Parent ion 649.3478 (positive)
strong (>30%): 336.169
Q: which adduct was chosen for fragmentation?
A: [2M+Na]+
Q: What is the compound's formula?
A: C18H23N3O2
Q: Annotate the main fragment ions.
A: 336.169 C18H23N3NaO2+
Q: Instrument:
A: Bruker timsTOF Pro 2
Q: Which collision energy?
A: 40 eV
Q: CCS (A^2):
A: 264.4
